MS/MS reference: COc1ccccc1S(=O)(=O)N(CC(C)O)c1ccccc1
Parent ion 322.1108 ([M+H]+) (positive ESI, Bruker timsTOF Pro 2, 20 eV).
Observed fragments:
mz,intensity,formula
151.100,999,C9H13NO+
106.066,460,C7H8N+
304.101,62,C16H18NO3S+
196.043,51,C9H10NO2S+
171.012,40,C7H7O3S+
322.111,28,C16H20NO4S+
133.089,27,C9H11N+
134.097,21,C9H12N+
CCS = 164.1
